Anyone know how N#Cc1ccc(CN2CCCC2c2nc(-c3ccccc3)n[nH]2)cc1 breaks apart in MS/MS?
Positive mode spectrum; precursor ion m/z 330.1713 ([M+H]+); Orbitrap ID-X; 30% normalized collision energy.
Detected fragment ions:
185.1073:100[C12H13N2+] 146.0712:13[C8H8N3+] 330.1711:12[C20H20N5+] 116.0495:5[C8H6N+] 198.1024:3[C12H12N3+]
